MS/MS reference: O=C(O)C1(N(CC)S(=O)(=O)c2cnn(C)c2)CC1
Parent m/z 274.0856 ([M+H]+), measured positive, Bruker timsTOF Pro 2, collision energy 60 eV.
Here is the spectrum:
# above 30% of base peak
95.0609,82.0534 [C4H6N2+],81.0455 [C4H5N2+]
# 5-30%
145.0071 [C4H5N2O2S+],129.0119 [C4H5N2OS+],83.0608 [C4H7N2+]
# below 5%
109.0782,83.0739 [C5H9N+]
Collision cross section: 159.3
